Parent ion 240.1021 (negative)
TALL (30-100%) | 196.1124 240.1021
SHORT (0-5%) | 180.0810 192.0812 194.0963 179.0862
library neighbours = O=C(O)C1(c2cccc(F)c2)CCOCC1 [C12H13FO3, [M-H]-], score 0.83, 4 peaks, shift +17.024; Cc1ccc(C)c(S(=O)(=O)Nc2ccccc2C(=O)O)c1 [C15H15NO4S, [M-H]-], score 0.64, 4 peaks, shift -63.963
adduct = [M-H]-
neutral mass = 241.1103
formula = C15H15NO2
fragments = 196.1124 C14H14N-, 192.0812 C14H10N-, 180.0810 C13H10N-
neutral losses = CO2 (carbon dioxide) to 196.1124
class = Benzoic acids and derivatives
name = mefenamic acid
smiles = Cc1cccc(Nc2ccccc2C(=O)O)c1C
instrument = Orbitrap ID-X
collision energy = stepped or merged NCE 20/30/60
